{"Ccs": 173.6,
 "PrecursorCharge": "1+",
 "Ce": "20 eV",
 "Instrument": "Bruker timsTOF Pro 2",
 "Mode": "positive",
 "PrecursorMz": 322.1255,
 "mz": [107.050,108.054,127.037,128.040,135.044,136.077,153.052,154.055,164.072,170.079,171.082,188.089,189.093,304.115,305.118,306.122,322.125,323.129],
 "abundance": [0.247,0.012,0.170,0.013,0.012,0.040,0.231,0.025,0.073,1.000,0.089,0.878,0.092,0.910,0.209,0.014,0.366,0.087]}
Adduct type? [M+H]+
Formula, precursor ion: C17H18F2NO3+
Write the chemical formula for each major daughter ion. 304.115 C17H16F2NO2+, 188.089 C9H12F2NO+, 170.079 C9H10F2N+, 153.052 C9H7F2+, 127.037 C7H5F2+
Which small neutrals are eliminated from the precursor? H2O (water) to 304.115
What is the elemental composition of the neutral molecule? C17H17F2NO3
Functional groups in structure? amide, phenol, alcohol, benzene ring, aryl fluoride
Which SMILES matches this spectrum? c1cc(F)cc(F)c1CC(O)CNC(=O)Cc1cccc(O)c1
